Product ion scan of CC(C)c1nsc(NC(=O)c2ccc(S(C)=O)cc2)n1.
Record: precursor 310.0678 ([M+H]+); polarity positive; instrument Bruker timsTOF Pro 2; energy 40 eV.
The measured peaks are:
MZ	Abund
92.026	0.04
104.026	0.07
120.021	0.08
121.029	0.24
123.998	0.13
151.993	1.00
167.017	0.10
295.045	0.12
CCS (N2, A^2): 177.5
